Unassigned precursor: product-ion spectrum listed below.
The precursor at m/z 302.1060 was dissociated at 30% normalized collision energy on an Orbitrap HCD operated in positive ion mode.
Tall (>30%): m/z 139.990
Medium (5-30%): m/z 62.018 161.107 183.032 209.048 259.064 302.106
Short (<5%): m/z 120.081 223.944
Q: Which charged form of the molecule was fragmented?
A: [M+H]+
Q: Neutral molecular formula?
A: C16H16ClN3O
Q: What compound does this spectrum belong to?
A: 1-(2-CHLORONICOTINOYL)-4-PHENYLPIPERAZINE
Q: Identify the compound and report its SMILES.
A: C1CN(c2ccccc2)CCN1C(=O)c1cccnc1Cl
